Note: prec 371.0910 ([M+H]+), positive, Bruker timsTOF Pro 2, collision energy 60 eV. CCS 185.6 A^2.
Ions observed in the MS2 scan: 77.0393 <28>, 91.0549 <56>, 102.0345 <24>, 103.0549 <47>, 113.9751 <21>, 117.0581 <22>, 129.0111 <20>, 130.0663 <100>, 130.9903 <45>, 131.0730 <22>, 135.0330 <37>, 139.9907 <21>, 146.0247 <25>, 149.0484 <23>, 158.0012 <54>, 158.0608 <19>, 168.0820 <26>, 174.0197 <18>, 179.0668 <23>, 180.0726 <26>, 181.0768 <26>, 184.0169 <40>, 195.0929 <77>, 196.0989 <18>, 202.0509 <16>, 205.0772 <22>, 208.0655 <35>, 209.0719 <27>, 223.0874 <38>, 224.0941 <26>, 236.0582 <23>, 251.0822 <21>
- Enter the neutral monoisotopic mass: 370.0833
- Parent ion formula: C18H16ClN4O3+
- Which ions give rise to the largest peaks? 184.0169 C8H7ClNO2+, 158.0012 C6H5ClNO2+, 146.0247 C8H4NO2+, 91.0549 C7H7+, 77.0393 C6H5+
- Deduce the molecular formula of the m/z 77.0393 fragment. C6H5+
- Proposed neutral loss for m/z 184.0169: C10H9N3O
- So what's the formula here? C18H15ClN4O3
- Calc. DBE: 13
- Tentative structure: Cc1cccc(-n2cc(C(=O)Nc3cc4c(cc3Cl)OCCO4)nn2)c1
